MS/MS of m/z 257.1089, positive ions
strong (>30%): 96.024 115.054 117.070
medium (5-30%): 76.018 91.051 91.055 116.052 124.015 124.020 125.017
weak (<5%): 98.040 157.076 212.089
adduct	[M+H-H2O]+
formula	C15H15FN2O2
fragments	124.020 C6H3FNO+, 117.070 C9H9+, 115.054 C9H7+, 98.040 C5H5FN+, 96.024 C5H3FN+, 76.018 C5H2N+
smiles	O=C(NC(CO)Cc1ccccc1)c1cncc(F)c1
name	5-fluoro-N-(1-hydroxy-3-phenylpropan-2-yl)pyridine-3-carboxamide
instrument	Bruker timsTOF Pro 2
collision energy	40 eV
ccs	154.4
